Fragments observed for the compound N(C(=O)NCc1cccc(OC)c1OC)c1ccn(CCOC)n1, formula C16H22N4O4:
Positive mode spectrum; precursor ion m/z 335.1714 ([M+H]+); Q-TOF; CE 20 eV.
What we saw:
strong (>30%): 151.076 [C9H11O2+] 136.053 [C6H6N3O+]
medium (5-30%): 335.173 [C16H23N4O4+] 292.166
CCS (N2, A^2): 178.3
